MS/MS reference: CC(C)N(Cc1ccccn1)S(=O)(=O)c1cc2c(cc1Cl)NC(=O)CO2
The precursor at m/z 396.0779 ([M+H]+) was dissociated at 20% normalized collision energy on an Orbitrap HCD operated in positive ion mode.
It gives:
110.0599; 2
171.0223; 37 [C6H7N2O2S+]
213.0693; 6 [C9H13N2O2S+]
354.0308; 100 [C14H13ClN3O4S+]
396.0780; 57 [C17H19ClN3O4S+]
